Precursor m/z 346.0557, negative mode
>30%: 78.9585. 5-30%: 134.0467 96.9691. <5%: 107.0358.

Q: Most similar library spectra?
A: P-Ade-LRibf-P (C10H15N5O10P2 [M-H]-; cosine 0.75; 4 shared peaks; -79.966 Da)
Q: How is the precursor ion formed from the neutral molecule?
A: [M-H]-
Q: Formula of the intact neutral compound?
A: C10H14N5O7P
Q: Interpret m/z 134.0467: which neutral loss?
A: C5H9O7P
Q: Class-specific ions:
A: 134.0467 = deprotonated adenine; 96.9691 = dihydrogen phosphate; 78.9585 = metaphosphate
Q: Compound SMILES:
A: Nc1ncnc2c1ncn2C1OC(COP(=O)(O)O)C(O)C1O
Q: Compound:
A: 5'-adenylic acid
Q: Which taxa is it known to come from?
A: Homo sapiens, Caenorhabditis elegans, among others
Q: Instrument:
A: Orbitrap ID-X
Q: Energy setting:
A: NCE 60%
